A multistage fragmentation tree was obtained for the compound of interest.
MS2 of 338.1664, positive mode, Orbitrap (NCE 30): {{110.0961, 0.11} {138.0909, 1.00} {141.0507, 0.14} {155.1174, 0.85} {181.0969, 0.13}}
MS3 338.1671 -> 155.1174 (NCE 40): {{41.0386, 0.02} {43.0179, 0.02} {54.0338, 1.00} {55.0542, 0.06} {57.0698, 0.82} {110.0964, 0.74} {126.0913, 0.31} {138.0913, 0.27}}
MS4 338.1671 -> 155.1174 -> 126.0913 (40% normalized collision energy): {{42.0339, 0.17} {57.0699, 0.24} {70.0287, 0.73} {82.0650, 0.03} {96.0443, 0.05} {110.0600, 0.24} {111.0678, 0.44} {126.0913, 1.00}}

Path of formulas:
C17H22F2N3O2+ -(C9H7F2NO)-> C8H15N2O+ -(CH3N)-> C7H12NO+
By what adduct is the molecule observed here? [M+H]+. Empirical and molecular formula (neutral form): C17H21F2N3O2. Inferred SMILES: CC(NC(=O)NCc1nc(C(C)(C)C)co1)c1cccc(F)c1F.
